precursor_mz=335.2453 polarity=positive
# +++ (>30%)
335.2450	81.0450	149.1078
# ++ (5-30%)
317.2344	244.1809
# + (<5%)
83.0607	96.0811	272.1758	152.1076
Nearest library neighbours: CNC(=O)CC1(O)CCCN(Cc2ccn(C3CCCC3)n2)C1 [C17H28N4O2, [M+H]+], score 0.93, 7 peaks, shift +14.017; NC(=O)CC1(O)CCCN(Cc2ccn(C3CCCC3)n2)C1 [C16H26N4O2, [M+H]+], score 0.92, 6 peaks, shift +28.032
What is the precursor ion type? [M+H]+
Possible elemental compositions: C11H30N10S (+1.4 ppm), C18H30N4O2 (+3.4 ppm), C18H38OS2 (+4.8 ppm); 12 CHNOPSFCl formulas within 10 ppm
What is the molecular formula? C18H30N4O2
Give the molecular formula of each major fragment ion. 317.2344 C18H29N4O+; 244.1809 C15H22N3+; 149.1078 C9H13N2+; 83.0607 C4H7N2+; 81.0450 C4H5N2+
Resolved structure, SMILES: CN(C)C(=O)CC1(O)CCCN(Cc2ccn(C3CCCC3)n2)C1
Which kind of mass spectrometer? Bruker timsTOF Pro 2
Collision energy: 20/40/60 eV combined
Collision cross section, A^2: 183.8
